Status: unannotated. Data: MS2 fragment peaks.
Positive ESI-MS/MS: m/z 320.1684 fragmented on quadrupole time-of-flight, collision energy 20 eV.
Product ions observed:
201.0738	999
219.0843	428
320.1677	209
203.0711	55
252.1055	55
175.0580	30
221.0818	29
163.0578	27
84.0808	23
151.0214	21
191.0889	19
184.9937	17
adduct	[M+H]+
diagnostic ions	84.0808 = tetrahydropyridinium (piperidine type)
formula	C18H25NO2S
groups	amide, alcohol, thioether, benzene ring, piperidine
smiles	c1(SC2CCCC2)ccc(C)cc1C(=O)N1CCC(O)CC1
